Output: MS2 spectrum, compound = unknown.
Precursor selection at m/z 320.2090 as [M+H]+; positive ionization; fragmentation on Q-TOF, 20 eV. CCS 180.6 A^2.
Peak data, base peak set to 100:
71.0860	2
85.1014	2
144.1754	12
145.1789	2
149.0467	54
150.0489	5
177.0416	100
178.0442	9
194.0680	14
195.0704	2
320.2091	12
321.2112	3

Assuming [M+H]+, what neutral mass results? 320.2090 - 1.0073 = 319.2017 Da.
Of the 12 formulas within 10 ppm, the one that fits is C16H25N5O2 (+2.8 ppm, RDBE 7).
Here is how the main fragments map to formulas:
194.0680 C7H8N5O2+, loss of C9H18
177.0416 C7H5N4O2+, loss of C9H21N
149.0467 C6H5N4O+, loss of C10H21NO
144.1754 C9H22N+, loss of C7H4N4O2
Here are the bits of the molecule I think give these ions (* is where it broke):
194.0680 *NC(=O)Cn1ncn2nccc2c1=O
177.0416 *C(=O)Cn1ncn2nccc2c1=O
149.0467 *Cn1ncn2nccc2c1=O
144.1754 *NC(CC(C)C)CC(C)C
ID: CC(C)CC(CC(C)C)NC(=O)Cn1ncn2nccc2c1=O  FORMULA: C16H25N5O2
